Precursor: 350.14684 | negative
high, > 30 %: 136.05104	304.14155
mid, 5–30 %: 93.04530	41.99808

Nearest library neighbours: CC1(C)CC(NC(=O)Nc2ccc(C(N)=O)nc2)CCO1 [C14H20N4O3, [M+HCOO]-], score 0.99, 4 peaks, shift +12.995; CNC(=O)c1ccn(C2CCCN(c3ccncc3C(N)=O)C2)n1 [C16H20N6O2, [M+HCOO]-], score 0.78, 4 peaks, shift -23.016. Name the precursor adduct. [M+HCOO]-. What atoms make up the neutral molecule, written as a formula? C14H19N5O3. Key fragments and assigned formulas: 304.14155 C14H18N5O3-, 136.05104 C6H6N3O-, 93.04530 C5H5N2-, 41.99808 CNO-. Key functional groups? amide; urea; pyridine; pyrrolidine. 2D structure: O=C(Nc1ccc(C(N)=O)nc1)NC1CCN(C(=O)CC)C1. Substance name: 5-{[(1-propanoylpyrrolidin-3-yl)carbamoyl]amino}pyridine-2-carboxamide. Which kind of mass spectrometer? Orbitrap ID-X. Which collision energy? stepped or merged NCE 15/20/60.
